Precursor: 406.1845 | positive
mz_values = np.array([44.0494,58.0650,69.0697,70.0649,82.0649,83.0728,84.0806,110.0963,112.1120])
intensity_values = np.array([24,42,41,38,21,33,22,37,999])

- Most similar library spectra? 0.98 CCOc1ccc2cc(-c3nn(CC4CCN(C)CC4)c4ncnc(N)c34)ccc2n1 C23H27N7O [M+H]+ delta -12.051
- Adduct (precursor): [M+H]+
- Candidate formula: C20H22F3N5O
- Which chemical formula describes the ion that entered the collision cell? C20H23F3N5O+
- Class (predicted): Azoles / Imidazoles
- Groups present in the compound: tertiary amine; benzene ring; piperidine; imidazole; trifluoromethyl
- SMILES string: CN1CCC(CNc2ccc3ncc(-c4cccc(OC(F)(F)F)c4)n3n2)CC1
- MS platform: Orbitrap ID-X
- Which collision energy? 60% (normalized)
